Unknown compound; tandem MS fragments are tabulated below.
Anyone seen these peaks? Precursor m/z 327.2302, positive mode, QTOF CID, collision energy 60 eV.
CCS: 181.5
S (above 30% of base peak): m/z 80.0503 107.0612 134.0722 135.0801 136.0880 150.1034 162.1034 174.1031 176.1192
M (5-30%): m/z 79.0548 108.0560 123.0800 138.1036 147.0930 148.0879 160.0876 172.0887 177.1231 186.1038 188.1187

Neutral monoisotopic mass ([M+H]+): 327.2302 - 1.0073 = 326.2229 Da
Formula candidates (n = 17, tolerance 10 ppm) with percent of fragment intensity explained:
C15H27FN6O -0.4 ppm, 82%
C18H26N6 +3.2 ppm, 96%
C15H30N6S -7.2 ppm, 80%
C17H30N2O4 +7.3 ppm, 81%
C18H26N6 explains the most fragment signal, so it is taken as the formula (+3.2 ppm, 9 rings plus double bonds).
MS2 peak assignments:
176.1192 C10H14N3+, loss of C8H13N3
174.1031 C10H12N3+, loss of C8H15N3
162.1034 C9H12N3+, loss of C9H15N3
136.0880 C7H10N3+, loss of C11H17N3
135.0801 C7H9N3+, loss of C11H18N3
134.0722 C7H8N3+, loss of C11H19N3
107.0612 C6H7N2+, loss of C12H20N4
Fragment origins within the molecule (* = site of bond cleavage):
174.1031 *C1CN(c2nc(C)cnc2C)CC1*
107.0612 *c1nc(C)cnc1C
Annotation: Cc1cnc(C)c(N2CC(c3nc(C(C)C)n[nH]3)C(C3CC3)C2)n1, C18H26N6
